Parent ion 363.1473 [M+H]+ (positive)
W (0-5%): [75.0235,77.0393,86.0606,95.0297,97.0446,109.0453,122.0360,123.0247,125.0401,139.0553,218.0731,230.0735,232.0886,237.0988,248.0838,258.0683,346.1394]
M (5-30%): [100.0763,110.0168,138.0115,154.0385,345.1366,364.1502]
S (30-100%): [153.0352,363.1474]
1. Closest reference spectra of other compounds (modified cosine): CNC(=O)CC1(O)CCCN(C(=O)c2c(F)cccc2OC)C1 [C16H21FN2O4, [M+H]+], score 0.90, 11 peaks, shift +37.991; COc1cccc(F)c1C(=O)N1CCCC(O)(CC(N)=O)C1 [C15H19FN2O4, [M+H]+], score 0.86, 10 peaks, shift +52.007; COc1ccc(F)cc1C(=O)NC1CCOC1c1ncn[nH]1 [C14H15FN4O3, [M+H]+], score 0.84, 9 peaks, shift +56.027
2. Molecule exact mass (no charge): 362.1390
3. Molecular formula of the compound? C17H19FN4O4
4. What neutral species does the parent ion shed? H2O (water) to 345.1366
5. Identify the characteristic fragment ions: 100.0763 = methylene-morpholinium
6. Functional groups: amide; methoxy; benzene ring; morpholine; pyrazole; aryl fluoride
7. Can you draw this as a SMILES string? COc1cccc(F)c1C(=O)Nc1ccn(CC(=O)N2CCOCC2)n1
8. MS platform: Bruker timsTOF Pro 2
9. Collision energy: 20/40/60 eV combined
10. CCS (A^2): 189.3
